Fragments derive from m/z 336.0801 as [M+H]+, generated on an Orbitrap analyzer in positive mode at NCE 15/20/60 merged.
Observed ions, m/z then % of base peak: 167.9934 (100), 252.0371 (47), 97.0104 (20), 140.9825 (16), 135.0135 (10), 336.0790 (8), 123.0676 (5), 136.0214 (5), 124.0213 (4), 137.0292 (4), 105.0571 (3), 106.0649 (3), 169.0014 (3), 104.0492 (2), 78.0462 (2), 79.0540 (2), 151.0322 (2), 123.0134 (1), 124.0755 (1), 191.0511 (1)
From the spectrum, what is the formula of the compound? C11H13N9S2
Elucidated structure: Cn1nnnc1SCc1cccc(CSc2nnnn2C)n1
